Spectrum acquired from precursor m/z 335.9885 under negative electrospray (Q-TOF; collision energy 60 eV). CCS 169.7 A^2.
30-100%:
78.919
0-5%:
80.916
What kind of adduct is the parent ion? [M-H]-
Determine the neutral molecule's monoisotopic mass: 336.9950
Based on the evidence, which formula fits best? C14H12BrNO4
Report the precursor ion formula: C14H11BrNO4-
Which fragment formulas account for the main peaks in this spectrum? 78.919 Br-
Anything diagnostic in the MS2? 78.919 = bromide
Please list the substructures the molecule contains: carboxylic acid, amide, benzene ring, furan, aryl bromide
Structure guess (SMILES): O=C(O)c1cccc(CCNC(=O)c2coc(Br)c2)c1
Name: 3-{2-[(5-bromofuran-3-yl)formamido]ethyl}benzoic acid
